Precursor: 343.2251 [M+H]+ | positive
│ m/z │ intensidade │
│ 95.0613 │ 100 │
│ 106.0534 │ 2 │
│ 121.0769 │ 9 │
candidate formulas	C18H26N6O (+3.0 ppm), C12H28F2N6O3 (-3.7 ppm), C23H28F2 (+5.6 ppm), C15H32F2N2O2S (+7.5 ppm), C11H31N6O4P (+9.9 ppm); 25 CHNOPSFCl formulas within 10 ppm
formula	C18H26N6O
smiles	CN(C)c1ccc(C(=O)N2CCCN(Cc3cnn(C)c3)CC2)nc1
instrument	Bruker timsTOF Pro 2
collision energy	60 eV
ccs	183.2
